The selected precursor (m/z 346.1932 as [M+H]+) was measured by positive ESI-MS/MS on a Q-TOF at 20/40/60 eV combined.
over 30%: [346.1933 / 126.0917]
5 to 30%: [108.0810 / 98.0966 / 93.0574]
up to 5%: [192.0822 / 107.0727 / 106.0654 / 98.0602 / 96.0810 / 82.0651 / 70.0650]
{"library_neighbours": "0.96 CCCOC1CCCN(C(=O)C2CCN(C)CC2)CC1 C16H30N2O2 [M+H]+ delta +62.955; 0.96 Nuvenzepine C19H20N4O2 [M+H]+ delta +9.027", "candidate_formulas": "C13H30Cl2FN5 (-0.9 ppm), C19H24FN3O2 (+1.9 ppm), C22H23N3O (+5.2 ppm), C18H32ClNOS (-9.8 ppm); 41 CHNOPSFCl formulas within 10 ppm", "formula": "C19H24FN3O2", "smiles": "CN1CCC(C(=O)N2CCCC(c3nc4ccc(F)cc4o3)C2)CC1"}
